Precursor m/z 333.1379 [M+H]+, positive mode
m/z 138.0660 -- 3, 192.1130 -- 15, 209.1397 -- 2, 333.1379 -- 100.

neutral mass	332.1307
formula	C16H20N4O2S
smiles	Cc1cc(=O)nc(N2CCC(NC(=O)Cc3cccs3)CC2)[nH]1
instrument	Orbitrap ID-X
collision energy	20% (normalized)
